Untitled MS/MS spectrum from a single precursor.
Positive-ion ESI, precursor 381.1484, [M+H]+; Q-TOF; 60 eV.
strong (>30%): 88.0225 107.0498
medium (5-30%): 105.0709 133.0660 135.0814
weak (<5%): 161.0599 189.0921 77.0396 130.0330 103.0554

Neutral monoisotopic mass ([M+H]+): 381.1484 - 1.0073 = 380.1411 Da
Within 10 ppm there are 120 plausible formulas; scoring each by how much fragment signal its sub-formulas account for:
C14H20F4N6S +1.3 ppm, 100%
C18H24N2O5S +1.4 ppm, 100%
C19H20N6OS -2.1 ppm, 100%
C11H22ClFN10S -2.9 ppm, 99%
Although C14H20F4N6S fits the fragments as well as C18H24N2O5S does, the formula is C18H24N2O5S (+1.4 ppm, RDBE 8).
What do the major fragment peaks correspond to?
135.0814 C9H11O+, loss of C9H14N2O4S
133.0660 C9H9O+, loss of C9H16N2O4S
107.0498 C7H7O+, loss of C11H18N2O4S; hydroxybenzyl
105.0709 C8H9+, loss of C10H16N2O5S
88.0225 C3H6NS+, loss of C15H19NO5
Pretty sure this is CCOc1ccc(CC(CNC(=O)C2CSCN2C(C)=O)C(=O)O)cc1 - formula checks out as C18H24N2O5S.
